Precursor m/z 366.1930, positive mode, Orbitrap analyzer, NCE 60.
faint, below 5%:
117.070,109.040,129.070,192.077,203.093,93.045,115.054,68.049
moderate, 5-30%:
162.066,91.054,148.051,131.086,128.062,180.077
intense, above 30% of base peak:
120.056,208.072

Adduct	[M+H]+
Formula	C20H23N5O2
Smiles	Cc1oc(-c2cnn(C)c2)nc1C(=O)N1CC(CN)C(c2ccccc2)C1
